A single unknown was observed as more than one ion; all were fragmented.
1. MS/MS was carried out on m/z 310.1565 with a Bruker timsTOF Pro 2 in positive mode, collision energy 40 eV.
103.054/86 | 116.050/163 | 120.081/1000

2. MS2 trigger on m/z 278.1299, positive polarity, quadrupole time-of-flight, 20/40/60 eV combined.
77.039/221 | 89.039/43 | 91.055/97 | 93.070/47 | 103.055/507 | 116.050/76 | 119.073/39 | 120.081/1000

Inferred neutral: 309.1492 from 310.1565 as [M+H]+, 309.1488 from 278.1299 as [M+H-CH3OH]+
Q: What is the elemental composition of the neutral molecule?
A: C18H19N3O2
Q: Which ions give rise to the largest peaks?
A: from the [M+H]+ precursor, 120.081 C8H10N+, 116.050 C8H6N+, 103.054 C8H7+
Q: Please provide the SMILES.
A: COC(CNC(=O)NCc1ccc(C#N)cc1)c1ccccc1
